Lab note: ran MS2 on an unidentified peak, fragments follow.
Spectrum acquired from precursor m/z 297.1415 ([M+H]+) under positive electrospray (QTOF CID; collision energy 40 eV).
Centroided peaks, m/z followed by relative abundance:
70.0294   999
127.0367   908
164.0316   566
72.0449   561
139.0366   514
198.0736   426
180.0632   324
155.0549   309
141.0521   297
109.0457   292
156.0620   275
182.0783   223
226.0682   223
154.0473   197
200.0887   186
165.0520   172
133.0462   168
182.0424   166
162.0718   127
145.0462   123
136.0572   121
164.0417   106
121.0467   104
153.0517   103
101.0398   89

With [M+H]+ as the ion type, we get M = 297.1415 - 1.0073 = 296.1342.
10 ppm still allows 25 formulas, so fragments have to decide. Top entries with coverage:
C10H24N4O2S2 +0.5 ppm, 84%
C10H16N8O3 -1.1 ppm, 91%
C15H18F2N2O2 +2.0 ppm, 95%
C9H20N4O7 +3.5 ppm, 85%
C11H25N2O3PS +6.3 ppm, 76%
best_formula=C15H18F2N2O2 ppm_error=+2.0 rdbe=7
Assigned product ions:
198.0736 C10H10F2NO+, loss of C5H9NO
180.0632 C10H8F2N+, loss of C5H11NO2
164.0316 C9H4F2N+, loss of C6H15NO2
155.0549 C8H7F2N+, loss of C7H12NO2
141.0521 C8H7F2+, loss of C7H12N2O2
139.0366 C8H5F2+, loss of C7H14N2O2
127.0367 C7H5F2+, loss of C8H14N2O2
72.0449 C3H6NO+, loss of C12H13F2NO
70.0294 C3H4NO+, loss of C12H15F2NO
The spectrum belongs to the C15H18F2N2O2 compound CC1CC1NC(=O)N1CCOC(c2ccc(F)c(F)c2)C1.
